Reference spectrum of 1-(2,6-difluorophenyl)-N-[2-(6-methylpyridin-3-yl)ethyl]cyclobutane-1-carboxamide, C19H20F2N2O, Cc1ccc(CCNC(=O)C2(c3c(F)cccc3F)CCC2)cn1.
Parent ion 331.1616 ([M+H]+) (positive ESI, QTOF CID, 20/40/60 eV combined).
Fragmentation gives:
331.162[69] [C19H21F2N2O+] 303.131[14] [C17H17F2N2O+] 171.056[6] 120.081[100] [C8H10N+] 107.073[5] [C7H9N+] 92.050[4] [C6H6N+] 77.039[4] [C6H5+]
